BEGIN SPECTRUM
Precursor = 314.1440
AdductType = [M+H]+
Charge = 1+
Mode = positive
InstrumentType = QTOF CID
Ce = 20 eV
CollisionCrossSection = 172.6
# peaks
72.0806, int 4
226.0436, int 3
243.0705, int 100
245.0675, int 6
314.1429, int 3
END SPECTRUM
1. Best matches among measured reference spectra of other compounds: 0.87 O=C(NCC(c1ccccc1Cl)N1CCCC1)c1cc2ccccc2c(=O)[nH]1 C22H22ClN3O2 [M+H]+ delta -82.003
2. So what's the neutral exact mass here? 313.1361
3. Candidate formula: C16H19N5S
4. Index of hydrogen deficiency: 10
5. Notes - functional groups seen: tertiary amine, nitrile, pyridine, pyrrolidine, thiophene
6. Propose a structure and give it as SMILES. N#Cc1ccc(NCC(c2cccs2)N2CCCC2)nc1N
7. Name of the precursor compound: 2-amino-6-{[2-(pyrrolidin-1-yl)-2-(thiophen-2-yl)ethyl]amino}pyridine-3-carbonitrile
